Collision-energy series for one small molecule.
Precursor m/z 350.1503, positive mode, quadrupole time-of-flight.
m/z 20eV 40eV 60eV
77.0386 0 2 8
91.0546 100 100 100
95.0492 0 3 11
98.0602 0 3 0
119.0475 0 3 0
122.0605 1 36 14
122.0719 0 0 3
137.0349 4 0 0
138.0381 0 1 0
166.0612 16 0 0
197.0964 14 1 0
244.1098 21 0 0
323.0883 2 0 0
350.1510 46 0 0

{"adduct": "[M+H]+", "fragments": "244.1098 C13H14N3O2+, 197.0964 C14H13O+, 166.0612 C7H8N3O2+, 122.0605 C7H8NO+, 95.0492 C6H7O+, 91.0546 C7H7+", "formula": "C20H19N3O3", "smiles": "c1cc(OCc2ccccc2)ccc1CNC(=O)c1ccc(=O)n(C)n1"}
